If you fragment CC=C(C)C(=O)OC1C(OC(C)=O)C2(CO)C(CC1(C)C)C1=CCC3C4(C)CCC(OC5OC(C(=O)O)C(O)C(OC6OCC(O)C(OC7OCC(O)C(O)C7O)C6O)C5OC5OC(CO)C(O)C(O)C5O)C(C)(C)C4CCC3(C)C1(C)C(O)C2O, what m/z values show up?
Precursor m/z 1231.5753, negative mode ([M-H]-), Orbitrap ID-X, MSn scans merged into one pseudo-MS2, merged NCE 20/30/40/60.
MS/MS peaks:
m/z 43.0188=0.09 <C2H3O->, 55.0188=0.76 <C3H3O->, 57.0344=0.12 <C3H5O->, 59.0136=0.57 <C2H3O2->, 68.9981=0.16 <C3HO2->, 71.0135=0.80 <C3H3O2->, 83.0138=0.11 <C4H3O2->, 85.0294=0.52 <C4H5O2->, 89.0241=1.00 <C3H5O3->, 99.0449=0.37 <C5H7O2->, 101.0241=0.53 <C4H5O3->, 113.0242=0.61 <C5H5O3->, 119.0346=0.47 <C4H7O4->, 179.0558=0.22 <C6H11O6->.
